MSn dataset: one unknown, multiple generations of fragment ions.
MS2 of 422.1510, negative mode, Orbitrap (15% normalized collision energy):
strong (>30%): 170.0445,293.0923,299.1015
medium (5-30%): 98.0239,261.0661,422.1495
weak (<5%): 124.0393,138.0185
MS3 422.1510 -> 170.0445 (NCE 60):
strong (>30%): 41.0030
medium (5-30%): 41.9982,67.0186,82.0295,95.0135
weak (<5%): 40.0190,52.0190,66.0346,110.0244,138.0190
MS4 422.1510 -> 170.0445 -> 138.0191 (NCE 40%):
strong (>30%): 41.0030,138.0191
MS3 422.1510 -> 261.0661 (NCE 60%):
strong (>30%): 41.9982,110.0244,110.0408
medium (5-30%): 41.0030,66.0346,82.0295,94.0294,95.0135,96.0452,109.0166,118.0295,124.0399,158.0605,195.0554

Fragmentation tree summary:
C23H21FN3O4- -(C7H12FNO2)-> C16H9N2O2-
Q: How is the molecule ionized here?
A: [M-H]-
Q: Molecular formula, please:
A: C23H22FN3O4
Q: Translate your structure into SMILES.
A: COC(=O)C(Cc1c[nH]c2ccccc12)NC(=O)C1CC(=O)N(c2ccccc2F)C1
Q: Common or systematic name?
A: EiM08-09419
